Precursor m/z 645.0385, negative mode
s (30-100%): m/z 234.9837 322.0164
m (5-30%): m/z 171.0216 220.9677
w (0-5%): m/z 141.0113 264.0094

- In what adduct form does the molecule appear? [2M-H]-
- Mass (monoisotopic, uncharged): 323.0230
- Which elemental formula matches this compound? C11H14ClNO6S
- Give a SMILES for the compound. COc1cc(OC)c(S(=O)(=O)N(C)CC(=O)O)cc1Cl
- MS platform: Bruker timsTOF Pro 2
- CE: 20/40/60 eV combined
- CCS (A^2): 238.2
